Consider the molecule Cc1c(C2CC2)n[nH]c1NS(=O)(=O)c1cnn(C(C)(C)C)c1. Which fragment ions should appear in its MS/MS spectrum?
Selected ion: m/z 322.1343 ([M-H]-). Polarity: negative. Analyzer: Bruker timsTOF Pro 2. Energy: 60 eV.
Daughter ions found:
# small peaks, below 5%
130.9919
# mid-size peaks, 5-30%
67.0306
# big peaks, above 30% of base peak
123.0933
